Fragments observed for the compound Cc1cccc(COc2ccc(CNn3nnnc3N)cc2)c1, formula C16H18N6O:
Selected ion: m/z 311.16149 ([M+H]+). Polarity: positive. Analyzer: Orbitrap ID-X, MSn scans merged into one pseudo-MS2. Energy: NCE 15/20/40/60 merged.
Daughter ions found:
faint:
65.03849 150.07861 226.12274
moderate:
51.02289 53.03853 79.05411 95.04905 103.05411 211.11190 255.14930
intense:
77.03847 105.06967
